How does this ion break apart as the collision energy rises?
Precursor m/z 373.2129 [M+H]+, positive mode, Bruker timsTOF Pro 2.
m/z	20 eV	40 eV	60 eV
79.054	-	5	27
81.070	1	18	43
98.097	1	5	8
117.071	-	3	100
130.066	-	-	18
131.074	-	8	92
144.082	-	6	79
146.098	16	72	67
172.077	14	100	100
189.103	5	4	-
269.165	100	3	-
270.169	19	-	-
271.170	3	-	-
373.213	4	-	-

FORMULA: C21H28N2O4
SMILES: c1(C(=O)NC2CCC(OCC(=O)OCC)CC2)cc2c(C)c(C)ccc2[nH]1
